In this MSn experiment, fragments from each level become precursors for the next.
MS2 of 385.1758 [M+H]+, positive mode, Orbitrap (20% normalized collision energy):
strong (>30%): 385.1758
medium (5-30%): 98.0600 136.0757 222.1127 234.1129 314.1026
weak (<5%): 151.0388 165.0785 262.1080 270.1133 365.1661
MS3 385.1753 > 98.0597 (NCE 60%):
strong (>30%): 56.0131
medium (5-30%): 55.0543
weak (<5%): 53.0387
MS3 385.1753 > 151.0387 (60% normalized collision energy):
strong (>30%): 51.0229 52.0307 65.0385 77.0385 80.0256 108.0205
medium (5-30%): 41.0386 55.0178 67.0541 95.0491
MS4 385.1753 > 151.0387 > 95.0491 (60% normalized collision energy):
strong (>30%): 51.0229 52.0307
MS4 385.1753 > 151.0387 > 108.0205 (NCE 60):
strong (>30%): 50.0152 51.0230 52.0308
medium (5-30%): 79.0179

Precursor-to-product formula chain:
C21H25N2O5+ -(C16H17NO4)-> C5H8NO+
C21H25N2O5+ -(C13H18N2O2)-> C8H7O3+ -(C2O2)-> C6H7O+
C21H25N2O5+ -(C13H18N2O2)-> C8H7O3+ -(C2H3O)-> C6H4O2+
Elemental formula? C21H24N2O5
Assigned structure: COc1ccc(NC(=O)COc2ccc(C(=O)N3CCCC3)cc2OC)cc1
